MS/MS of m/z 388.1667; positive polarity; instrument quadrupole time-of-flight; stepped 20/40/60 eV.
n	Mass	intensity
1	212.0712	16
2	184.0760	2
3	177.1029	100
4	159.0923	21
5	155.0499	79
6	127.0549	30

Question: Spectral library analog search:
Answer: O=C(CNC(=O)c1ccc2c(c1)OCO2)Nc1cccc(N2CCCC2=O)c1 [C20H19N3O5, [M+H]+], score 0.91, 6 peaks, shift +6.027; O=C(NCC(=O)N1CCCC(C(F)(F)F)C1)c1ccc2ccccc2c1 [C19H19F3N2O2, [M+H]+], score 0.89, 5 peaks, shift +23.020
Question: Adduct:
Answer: [M+H]+
Question: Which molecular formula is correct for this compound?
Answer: C23H21N3O3
Question: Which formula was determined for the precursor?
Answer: C23H22N3O3+
Question: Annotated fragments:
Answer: 177.1029 C10H13N2O+; 155.0499 C11H7O+; 127.0549 C10H7+
Question: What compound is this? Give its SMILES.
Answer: O=C(CNC(=O)c1ccc2ccccc2c1)Nc1ccccc1N1CCCC1=O
